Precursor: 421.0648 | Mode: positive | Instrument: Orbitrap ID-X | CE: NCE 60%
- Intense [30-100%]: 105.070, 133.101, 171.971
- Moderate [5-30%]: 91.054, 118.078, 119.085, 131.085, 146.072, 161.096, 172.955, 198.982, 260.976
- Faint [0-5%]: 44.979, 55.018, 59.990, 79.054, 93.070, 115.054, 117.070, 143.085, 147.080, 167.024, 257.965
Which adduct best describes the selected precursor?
[M+H]+
What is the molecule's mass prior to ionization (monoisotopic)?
420.0578
Formula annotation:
C19H18Cl2N4OS
Molecular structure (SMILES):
Cc1cc(C)c(C(=O)CSc2nnc(-c3ccc(Cl)cc3Cl)n2N)c(C)c1
